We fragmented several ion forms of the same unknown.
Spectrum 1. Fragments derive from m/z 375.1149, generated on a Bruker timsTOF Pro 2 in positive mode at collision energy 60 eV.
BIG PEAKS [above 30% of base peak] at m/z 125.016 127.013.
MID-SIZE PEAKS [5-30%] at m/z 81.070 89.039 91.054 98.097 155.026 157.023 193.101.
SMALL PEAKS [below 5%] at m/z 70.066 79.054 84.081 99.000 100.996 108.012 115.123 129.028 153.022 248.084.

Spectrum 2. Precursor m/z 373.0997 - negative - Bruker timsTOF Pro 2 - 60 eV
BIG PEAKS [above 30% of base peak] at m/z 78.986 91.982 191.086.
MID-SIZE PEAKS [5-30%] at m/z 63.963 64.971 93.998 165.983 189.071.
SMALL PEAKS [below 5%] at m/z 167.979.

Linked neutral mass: 374.1076 from 375.1149 as [M+H]+; 374.1070 from 373.0997 as [M-H]-
Question: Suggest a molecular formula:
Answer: C16H23ClN2O4S
Question: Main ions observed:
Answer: from the [M+H]+ precursor, 155.026 C8H8ClO+; 125.016 C7H6Cl+; 98.097 C6H12N+; 91.054 C7H7+; 89.039 C7H5+
Question: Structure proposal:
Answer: COc1ccc(Cl)cc1CC(=O)N1CCCCC1CNS(C)(=O)=O
